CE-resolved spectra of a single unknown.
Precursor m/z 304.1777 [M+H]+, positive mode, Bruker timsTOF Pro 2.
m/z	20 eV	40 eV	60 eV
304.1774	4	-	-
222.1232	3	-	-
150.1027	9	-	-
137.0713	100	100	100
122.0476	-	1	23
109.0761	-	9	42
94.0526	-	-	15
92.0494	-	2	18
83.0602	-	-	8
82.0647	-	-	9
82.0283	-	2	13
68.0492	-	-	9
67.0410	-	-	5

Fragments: 137.0713 C7H9N2O+, 109.0761 C6H9N2+, 94.0526 C5H6N2+, 92.0494 C6H6N+, 82.0283 C4H4NO+
Formula: C15H21N5O2
Smiles: CCc1nn(C)cc1C(=O)NC1CCOC1c1cnn(C)c1
